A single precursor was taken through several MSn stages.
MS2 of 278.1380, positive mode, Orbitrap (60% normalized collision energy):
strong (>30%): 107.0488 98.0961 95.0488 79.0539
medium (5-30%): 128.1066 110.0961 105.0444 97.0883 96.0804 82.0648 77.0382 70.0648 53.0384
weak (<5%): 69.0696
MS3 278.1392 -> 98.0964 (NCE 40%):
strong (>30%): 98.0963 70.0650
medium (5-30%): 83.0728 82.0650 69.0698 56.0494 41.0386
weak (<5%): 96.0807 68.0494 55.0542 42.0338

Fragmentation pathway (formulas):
C15H20NO4+ -(C9H8O4)-> C6H12N+
Precursor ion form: [M+H]+. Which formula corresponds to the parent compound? C15H19NO4. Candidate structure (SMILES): O=C(COc1ccccc1)N1CCCC(C)C1C(=O)O.
